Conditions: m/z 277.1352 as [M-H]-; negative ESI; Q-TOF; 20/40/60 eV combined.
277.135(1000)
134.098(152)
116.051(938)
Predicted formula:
C18H18N2O
The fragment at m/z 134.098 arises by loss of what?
C9H5NO
What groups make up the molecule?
amide, benzene ring, indole
Proposed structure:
Cc1cc(C)c(NC(=O)c2c[nH]c3ccccc23)c(C)c1
